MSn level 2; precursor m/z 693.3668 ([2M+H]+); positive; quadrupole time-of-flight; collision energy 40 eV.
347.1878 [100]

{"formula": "C21H22N4O", "fragments": "347.1878 C21H23N4O+", "smiles": "c1ccccc1-n1nc(C(=O)N(C)CCc2ccccc2)nc1C1CC1"}
